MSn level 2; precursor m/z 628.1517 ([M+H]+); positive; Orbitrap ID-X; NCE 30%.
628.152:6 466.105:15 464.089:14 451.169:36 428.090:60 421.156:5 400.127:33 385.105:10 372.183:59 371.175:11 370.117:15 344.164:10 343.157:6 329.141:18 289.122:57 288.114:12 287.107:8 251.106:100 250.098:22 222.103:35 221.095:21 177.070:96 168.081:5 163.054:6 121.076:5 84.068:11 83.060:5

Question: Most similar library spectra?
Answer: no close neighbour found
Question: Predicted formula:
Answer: C29H27F2N5O5S2
Question: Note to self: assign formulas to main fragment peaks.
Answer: 168.081 C12H10N+; 163.054 C5H11N2O2S+; 121.076 C7H9N2+; 84.068 C4H8N2+; 83.060 C4H7N2+
Question: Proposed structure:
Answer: COc1ncc(-c2ccc3nccc(C#CCN4CCN(S(C)(=O)=O)CC4)c3c2)cc1NS(=O)(=O)c1ccc(F)cc1F
